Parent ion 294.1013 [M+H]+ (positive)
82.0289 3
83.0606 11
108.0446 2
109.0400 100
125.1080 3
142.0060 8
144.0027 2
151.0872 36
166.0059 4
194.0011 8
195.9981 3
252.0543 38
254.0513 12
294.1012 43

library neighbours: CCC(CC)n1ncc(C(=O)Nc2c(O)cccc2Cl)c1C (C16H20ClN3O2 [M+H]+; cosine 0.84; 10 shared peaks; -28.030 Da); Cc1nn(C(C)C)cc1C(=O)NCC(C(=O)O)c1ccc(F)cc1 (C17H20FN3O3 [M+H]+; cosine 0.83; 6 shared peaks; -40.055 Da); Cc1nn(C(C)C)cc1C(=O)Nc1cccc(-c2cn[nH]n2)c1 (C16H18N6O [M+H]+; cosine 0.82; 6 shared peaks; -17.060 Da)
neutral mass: 293.0931
formula: C14H16ClN3O2
precursor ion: C14H17ClN3O2+
neutral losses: C3H6 (propene) to 252.0543
smiles: Cc1c(C(=O)Nc2ccc(O)c(Cl)c2)cnn1C(C)C
instrument: Bruker timsTOF Pro 2
collision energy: 20/40/60 eV combined
ccs: 171.4
